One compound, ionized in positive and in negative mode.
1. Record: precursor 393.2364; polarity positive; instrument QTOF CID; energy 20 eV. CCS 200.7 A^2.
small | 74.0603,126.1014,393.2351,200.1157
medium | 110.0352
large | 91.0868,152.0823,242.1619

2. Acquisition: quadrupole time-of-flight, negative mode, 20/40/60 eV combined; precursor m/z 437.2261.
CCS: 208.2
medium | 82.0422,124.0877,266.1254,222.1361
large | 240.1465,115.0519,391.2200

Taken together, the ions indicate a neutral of 392.2291 from 393.2364 as [M+H]+, 392.2279 from 437.2261 as [M+HCOO]-.
Formula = C17H28N8O3
Fragments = from the [M+HCOO]- precursor, 391.2200 C17H27N8O3-; 240.1465 C10H18N5O2-; 124.0877 C6H10N3-; 115.0519 C4H7N2O2-; 82.0422 C3H4N3-
Smiles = CC(C)n1nccc1NC(=O)NCC(O)CNC(=O)Nc1ccnn1C(C)C
